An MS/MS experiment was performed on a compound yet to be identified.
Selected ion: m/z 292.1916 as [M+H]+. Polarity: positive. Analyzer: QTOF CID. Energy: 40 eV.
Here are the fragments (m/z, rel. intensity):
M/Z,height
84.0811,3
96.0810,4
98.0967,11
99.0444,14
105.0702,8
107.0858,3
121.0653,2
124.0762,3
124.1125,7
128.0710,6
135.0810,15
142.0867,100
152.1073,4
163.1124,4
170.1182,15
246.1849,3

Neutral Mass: 291.1834
Precursor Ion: C17H26NO3+
Fragments: 170.1182 C9H16NO2+, 142.0867 C7H12NO2+, 135.0810 C9H11O+, 99.0444 C5H7O2+, 98.0967 C6H12N+
Diagnostic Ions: 84.0811 = tetrahydropyridinium (piperidine type)
Formula: C17H25NO3
Rdbe: 6
Groups: carboxylic acid; tertiary amine; benzene ring; piperidine
Smiles: Cc1ccc(OCCCN2CCCC(C(=O)O)C2)cc1C
